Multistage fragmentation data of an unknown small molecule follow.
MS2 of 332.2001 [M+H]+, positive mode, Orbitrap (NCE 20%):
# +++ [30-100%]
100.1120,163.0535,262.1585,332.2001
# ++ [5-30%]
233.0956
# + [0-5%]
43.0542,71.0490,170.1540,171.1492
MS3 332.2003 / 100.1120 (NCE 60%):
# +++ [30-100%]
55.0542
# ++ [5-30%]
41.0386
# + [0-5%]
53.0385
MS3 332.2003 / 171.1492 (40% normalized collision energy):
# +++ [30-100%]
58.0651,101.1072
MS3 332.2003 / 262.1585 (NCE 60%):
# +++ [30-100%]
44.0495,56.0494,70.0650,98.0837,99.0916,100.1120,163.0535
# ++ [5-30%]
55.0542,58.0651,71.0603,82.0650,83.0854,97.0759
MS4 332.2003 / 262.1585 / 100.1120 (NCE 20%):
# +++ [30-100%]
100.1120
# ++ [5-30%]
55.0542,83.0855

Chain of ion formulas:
C15H30N3O3S+, minus C9H16N2O3S gives C6H14N+
C15H30N3O3S+, minus C6H11NO2S gives C9H19N2O+
C15H30N3O3S+, minus C4H6O gives C11H24N3O2S+, minus C5H10N2O2S gives C6H14N+
Formula: C15H29N3O3S
Smiles: CC(C)C(=O)N1CCCN(S(=O)(=O)N2CCCCC2C)CC1
